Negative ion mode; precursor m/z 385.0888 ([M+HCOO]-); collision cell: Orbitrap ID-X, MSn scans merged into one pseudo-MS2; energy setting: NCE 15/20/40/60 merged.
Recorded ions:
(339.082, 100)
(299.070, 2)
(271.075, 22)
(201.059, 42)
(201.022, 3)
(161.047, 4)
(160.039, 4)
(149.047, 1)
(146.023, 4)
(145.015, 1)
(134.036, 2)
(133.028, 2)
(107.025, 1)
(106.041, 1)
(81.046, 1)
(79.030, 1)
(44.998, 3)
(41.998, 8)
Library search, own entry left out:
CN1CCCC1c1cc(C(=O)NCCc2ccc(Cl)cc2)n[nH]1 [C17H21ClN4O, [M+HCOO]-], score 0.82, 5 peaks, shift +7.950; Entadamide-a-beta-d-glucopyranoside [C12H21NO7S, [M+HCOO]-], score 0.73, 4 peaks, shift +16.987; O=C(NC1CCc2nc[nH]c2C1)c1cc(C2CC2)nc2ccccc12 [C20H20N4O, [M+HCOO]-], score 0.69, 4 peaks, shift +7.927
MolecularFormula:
C15H15ClF2N4O
Substructure-indicative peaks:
41.998 = cyanate
Which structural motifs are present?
urea, benzene ring, pyrazole, aryl chloride
Q: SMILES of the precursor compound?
O=C(Nc1cnn(C)c1C(F)F)N1CC(c2ccc(Cl)cc2)C1
Compound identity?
3-(4-chlorophenyl)-N-[5-(difluoromethyl)-1-methyl-1H-pyrazol-4-yl]azetidine-1-carboxamide
